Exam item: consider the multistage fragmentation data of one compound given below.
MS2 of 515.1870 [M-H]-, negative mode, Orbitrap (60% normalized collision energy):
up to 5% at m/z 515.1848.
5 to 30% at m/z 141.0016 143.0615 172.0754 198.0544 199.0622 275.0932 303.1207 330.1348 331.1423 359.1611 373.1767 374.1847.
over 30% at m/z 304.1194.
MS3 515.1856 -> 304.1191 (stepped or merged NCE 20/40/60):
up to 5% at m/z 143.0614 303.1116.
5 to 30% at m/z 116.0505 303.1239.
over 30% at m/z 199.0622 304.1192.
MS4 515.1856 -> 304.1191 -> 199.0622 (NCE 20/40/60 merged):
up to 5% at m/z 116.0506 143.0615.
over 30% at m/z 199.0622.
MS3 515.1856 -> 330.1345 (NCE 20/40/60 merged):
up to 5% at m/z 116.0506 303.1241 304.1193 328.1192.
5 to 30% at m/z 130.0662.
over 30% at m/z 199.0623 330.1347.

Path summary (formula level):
C27H27N6O3S- -(C10H13NO2S)-> C17H14N5O- -(C7H7N)-> C10H7N4O-
C27H27N6O3S- -(C8H11NO2S)-> C19H16N5O-
formula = C27H28N6O3S
smiles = CN1CCN(c2ccc(C(=O)Nc3cc(-c4cccc(NS(=O)(=O)c5ccccc5)c4)[nH]n3)cc2)CC1
name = bpr1j-097
